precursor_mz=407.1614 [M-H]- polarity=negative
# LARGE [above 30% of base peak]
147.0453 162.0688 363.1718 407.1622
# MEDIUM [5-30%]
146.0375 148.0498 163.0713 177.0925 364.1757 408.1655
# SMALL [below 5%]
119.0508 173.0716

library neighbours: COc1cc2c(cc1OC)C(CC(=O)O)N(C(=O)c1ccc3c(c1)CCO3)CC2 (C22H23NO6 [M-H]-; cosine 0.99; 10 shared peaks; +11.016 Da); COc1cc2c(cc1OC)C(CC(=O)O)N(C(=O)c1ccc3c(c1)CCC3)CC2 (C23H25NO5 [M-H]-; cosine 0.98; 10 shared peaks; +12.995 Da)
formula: C23H24N2O5
fragments: 363.1718 C22H23N2O3-, 177.0925 C11H13O2-, 162.0688 C10H10O2-, 147.0453 C9H7O2-, 146.0375 C9H6O2-
neutral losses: CO2 (carbon dioxide) to 363.1718
rdbe: 13
smiles: COc1cc2c(cc1OC)C(CC(=O)O)N(C(=O)c1cccc3c1ccn3C)CC2
instrument: Bruker timsTOF Pro 2
collision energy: 20/40/60 eV combined
ccs: 202.8
